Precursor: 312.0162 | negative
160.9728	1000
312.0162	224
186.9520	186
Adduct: [M-H]-
Neutral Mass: 313.0243
Candidate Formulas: C13H12FNO3S2 (-2.5 ppm), C9H9F2NO9 (-3.4 ppm), C11H12ClF3NO2P (-3.7 ppm); 36 CHNOPSFCl formulas within 5 ppm
Formula: C13H12FNO3S2
Smiles: Cc1ccc(F)cc1NC(=O)CS(=O)(=O)c1cccs1
Instrument: Orbitrap ID-X
Collision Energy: 20% (normalized)
